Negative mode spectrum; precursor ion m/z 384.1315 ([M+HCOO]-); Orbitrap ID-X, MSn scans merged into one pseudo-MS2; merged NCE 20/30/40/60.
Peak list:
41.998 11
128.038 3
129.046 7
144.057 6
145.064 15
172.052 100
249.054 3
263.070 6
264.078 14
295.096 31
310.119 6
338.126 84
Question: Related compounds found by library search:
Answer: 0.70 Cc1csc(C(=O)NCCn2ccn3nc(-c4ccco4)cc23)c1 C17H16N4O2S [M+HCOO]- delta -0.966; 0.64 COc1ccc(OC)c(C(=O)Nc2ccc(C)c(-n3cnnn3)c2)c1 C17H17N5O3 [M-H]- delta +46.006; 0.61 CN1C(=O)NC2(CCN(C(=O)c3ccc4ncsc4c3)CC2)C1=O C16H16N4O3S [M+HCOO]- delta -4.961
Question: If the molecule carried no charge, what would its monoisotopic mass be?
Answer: 339.1331
Question: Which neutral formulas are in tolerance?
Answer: C16H25Cl2F2N (+0.3 ppm), C17H17N5O3 (+0.5 ppm), C11H22ClF4N3O2 (-1.1 ppm), C14H26FNO3S2 (-1.5 ppm), C14H24ClF2N3S (-4.3 ppm); 24 CHNOPSFCl formulas within 5 ppm
Question: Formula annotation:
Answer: C17H17N5O3
Question: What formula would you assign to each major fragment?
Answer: 338.126 C17H16N5O3-; 144.057 C8H6N3-; 41.998 CNO-
Question: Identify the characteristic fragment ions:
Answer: 41.998 = cyanate
Question: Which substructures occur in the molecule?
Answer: amide; methoxy; benzene ring
Question: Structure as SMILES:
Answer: COc1cccc(C(=O)Nc2ccc(C)c(-n3cnnn3)c2)c1OC
